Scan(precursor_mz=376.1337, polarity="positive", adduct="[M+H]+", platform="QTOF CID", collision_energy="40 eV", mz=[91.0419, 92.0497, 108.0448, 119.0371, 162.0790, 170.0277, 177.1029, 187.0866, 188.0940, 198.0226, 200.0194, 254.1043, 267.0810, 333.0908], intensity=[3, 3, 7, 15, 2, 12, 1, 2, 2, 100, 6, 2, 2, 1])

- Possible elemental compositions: C14H24ClF2NO6 (+1.1 ppm), C18H21N3O4S (+3.1 ppm), C18H21F4NOS (-4.2 ppm), C15H25ClF3NO2S (+4.7 ppm); 101 CHNOPSFCl formulas within 10 ppm
- Which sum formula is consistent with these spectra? C18H21N3O4S
- Identify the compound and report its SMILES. CS(=O)(=O)Nc1cccc(C(=O)N2CCN(c3ccccc3O)CC2)c1
